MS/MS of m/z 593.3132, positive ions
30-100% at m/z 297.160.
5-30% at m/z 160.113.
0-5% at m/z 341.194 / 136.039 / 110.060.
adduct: [2M+H]+
formula: C18H20N2O2
fragments: 297.160 C18H21N2O2+; 160.113 C11H14N+; 110.060 C6H8NO+
groups: amide, benzene ring, pyridine
smiles: Cc1cc(C(=O)N2Cc3ccccc3C(C)(C)C2)cc(O)n1
instrument: Bruker timsTOF Pro 2
collision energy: 20/40/60 eV combined
ccs: 250.9
